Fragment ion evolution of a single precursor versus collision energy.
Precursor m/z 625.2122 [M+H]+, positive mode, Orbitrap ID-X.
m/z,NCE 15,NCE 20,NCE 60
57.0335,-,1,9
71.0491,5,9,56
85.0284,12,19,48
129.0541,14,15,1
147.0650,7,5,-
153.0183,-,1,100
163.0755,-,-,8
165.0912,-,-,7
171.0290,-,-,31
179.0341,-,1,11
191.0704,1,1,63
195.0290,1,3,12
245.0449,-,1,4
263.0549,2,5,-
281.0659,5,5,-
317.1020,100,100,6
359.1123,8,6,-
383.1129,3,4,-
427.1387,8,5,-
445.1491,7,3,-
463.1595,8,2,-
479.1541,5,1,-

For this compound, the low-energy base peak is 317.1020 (C17H17O6+) and the high-energy base peak is 153.0183 (C7H5O4+).
FRAGMENTS: 317.1020 C17H17O6+; 195.0290 C9H7O5+; 191.0704 C11H11O3+; 179.0341 C9H7O4+; 171.0290 C7H7O5+; 153.0183 C7H5O4+; 129.0541 C6H9O3+; 85.0284 C4H5O2+
FORMULA: C29H36O15
NAME: Methyl hesperidin
SMILES: COc1ccc(C2CC(=O)c3c(O)cc(OC4OC(COC5OC(C)C(O)C(O)C5O)C(O)C(O)C4O)cc3O2)cc1OC
